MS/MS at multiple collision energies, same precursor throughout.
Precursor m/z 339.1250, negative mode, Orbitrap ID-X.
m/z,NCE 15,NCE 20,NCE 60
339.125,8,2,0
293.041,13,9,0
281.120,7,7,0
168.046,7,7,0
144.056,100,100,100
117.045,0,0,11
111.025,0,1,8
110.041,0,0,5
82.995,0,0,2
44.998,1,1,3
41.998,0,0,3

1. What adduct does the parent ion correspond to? [M-H]-
2. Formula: C18H17FN4O2
3. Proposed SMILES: O=C(COc1ccc(F)cc1)NCCn1cc(-c2ccncc2)cn1
